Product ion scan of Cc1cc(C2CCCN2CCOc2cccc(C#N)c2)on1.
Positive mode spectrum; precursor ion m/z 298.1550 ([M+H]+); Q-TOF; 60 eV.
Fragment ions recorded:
strong (>30%): 82.0288 [C4H4NO+] 91.0542 [C7H7+] 96.0809 [C6H10N+] 102.0340 [C7H4N+] 116.0498 [C8H6N+]
medium (5-30%): 68.0494 [C4H6N+] 77.0388 [C6H5+] 82.0652 [C5H8N+] 93.0579 [C6H7N+] 97.0883 [C6H11N+] 110.0602 [C6H8NO+] 118.0656 [C8H8N+]
Collision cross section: 172.8
